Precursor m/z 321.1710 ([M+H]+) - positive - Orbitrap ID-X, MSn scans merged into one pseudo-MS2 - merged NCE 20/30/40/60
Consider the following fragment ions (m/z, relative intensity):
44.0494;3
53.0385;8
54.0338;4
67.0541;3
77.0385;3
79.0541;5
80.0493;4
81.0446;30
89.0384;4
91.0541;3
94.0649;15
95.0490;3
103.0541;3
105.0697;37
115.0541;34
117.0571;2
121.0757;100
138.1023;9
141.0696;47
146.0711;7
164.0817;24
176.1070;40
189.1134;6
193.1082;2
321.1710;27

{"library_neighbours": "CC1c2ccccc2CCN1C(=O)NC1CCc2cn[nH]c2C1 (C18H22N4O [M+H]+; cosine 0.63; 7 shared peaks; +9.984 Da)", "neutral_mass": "320.1637", "candidate_formulas": "C19H20N4O (0.0 ppm), C15H25FO6 (+0.6 ppm), C11H24N6O3S (+2.1 ppm), C8H23ClF2N8O (-4.4 ppm); 15 CHNOPSFCl formulas within 5 ppm", "formula": "C19H20N4O", "fragments": "164.0817 C8H10N3O+; 141.0696 C11H9+; 121.0757 C7H9N2+; 94.0649 C6H8N+; 81.0446 C4H5N2+", "diagnostic_ions": "91.0541 = benzyl/tropylium", "smiles": "O=C(NCc1cccc2ccccc12)NC1CCn2nccc2C1"}
